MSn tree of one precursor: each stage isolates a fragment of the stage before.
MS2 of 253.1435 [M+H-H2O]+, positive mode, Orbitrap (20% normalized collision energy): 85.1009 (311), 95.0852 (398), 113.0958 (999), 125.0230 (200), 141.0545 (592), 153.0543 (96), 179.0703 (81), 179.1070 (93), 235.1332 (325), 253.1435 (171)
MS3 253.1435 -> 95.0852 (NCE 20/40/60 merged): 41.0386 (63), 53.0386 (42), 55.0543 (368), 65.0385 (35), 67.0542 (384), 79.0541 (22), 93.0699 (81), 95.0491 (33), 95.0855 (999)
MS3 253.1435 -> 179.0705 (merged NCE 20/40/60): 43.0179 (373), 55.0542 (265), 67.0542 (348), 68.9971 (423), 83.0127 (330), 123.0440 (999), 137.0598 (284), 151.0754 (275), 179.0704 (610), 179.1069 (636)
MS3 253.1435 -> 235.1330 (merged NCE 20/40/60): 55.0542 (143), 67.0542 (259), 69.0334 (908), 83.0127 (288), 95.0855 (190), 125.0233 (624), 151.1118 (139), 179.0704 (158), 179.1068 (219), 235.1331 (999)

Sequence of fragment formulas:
C14H21O4+ -(C7H10O4)-> C7H11+
C14H21O4+ -(C4H10O)-> C10H11O3+
C14H21O4+ -(H2O)-> C14H19O3+
Q: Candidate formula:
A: C14H22O5
Q: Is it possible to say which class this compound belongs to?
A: Pyrans / Pyranones and derivatives
Q: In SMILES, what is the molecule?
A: Cc1c(O)cc(CC(O)C(C)C(O)C(C)C)oc1=O
